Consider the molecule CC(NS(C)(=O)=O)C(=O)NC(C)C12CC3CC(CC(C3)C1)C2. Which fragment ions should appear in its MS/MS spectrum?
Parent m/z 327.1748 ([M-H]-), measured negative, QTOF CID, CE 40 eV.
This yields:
intense, >30%: 249.1976 [C15H25N2O-]	327.1760 [C16H27N2O3S-] | moderate, 5-30%: 78.9864 [CH3O2S-]	93.9975 [CH4NO2S-] | faint, <5%: 63.9632 [O2S-]	120.0127 [C3H6NO2S-]
CCS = 180.1
